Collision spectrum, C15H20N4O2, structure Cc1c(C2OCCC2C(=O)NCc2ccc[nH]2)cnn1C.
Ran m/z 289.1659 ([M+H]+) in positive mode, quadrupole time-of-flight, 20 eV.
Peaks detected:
80.050 28 C5H6N+
97.076 29 C5H9N2+
114.056 4 C5H8NO2+
123.056 4 C6H7N2O+
164.072 4 C9H10NO2+
167.119 44 C9H15N2O+
193.098 5 C10H13N2O2+
210.124 100 C10H16N3O2+
CCS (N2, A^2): 162.0
